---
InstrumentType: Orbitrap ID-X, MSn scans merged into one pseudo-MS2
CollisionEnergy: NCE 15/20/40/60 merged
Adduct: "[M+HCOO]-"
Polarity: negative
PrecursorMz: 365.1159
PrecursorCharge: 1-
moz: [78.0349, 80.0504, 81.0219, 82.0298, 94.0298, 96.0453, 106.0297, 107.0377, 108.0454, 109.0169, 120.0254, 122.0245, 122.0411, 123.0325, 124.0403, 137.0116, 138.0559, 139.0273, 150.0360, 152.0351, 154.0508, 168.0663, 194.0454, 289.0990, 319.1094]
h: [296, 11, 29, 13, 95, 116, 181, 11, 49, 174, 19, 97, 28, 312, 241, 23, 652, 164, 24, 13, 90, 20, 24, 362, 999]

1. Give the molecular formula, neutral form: C16H17FN2O4
2. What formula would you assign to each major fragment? 319.1094 C16H16FN2O4-, 289.0990 C15H14FN2O3-, 138.0559 C7H8NO2-, 124.0403 C6H6NO2-, 123.0325 C6H5NO2-, 109.0169 C5H3NO2-, 106.0297 C6H4NO-, 78.0349 C5H4N-
3. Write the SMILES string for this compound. COc1cn(CC(=O)NCc2ccc(F)cc2)c(CO)cc1=O
